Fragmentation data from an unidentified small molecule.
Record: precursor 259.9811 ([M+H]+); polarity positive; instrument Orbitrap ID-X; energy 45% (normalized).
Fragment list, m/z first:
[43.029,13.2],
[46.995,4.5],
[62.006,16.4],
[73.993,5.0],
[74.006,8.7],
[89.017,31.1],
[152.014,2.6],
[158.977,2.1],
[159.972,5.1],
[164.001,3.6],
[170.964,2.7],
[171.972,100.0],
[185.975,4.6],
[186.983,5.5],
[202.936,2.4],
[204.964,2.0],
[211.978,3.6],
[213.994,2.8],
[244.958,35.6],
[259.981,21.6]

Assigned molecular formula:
C9H7Cl2N3S
Give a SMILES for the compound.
CSc1n[nH]c(-c2ccc(Cl)cc2Cl)n1
